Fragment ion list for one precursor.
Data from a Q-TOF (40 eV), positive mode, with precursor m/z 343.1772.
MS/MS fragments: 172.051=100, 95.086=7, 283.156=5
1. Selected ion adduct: [M+H]+
2. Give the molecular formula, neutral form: C18H22N4O3
3. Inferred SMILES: COC(=O)C1(NC(=O)c2cnn(-c3ccccc3)n2)CCC(C)CC1
4. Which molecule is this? methyl 4-methyl-1-(2-phenyl-2H-1,2,3-triazole-4-amido)cyclohexane-1-carboxylate
